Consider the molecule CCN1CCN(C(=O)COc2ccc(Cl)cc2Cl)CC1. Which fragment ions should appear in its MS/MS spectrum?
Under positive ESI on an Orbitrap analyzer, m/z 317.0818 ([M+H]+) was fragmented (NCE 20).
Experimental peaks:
**+++, 30-100%** 317.082 [C14H19Cl2N2O2+]
**++, 5-30%** 71.073 [C4H9N+] / 115.123 [C6H15N2+] / 274.040 [C12H14Cl2NO2+]
**+, 0-5%** 113.083 [C6H11NO+] / 113.107 [C6H13N2+] / 299.072 [C14H17Cl2N2O+]
